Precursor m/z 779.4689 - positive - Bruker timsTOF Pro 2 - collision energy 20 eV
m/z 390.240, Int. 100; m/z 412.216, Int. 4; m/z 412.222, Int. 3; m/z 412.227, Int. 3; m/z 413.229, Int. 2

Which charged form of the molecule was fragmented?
[2M+H]+
Theoretical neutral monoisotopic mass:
389.2315
Which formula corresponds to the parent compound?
C21H31N3O4
Fragment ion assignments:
390.240 C21H32N3O4+
